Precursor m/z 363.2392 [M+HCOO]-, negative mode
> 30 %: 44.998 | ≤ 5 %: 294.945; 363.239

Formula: C18H30N4O
Smiles: CC1CC(C)CN(C(C)(C)CNC(=O)NCc2cccnc2)C1
Instrument: Orbitrap ID-X
Collision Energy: NCE 15/20/60 merged
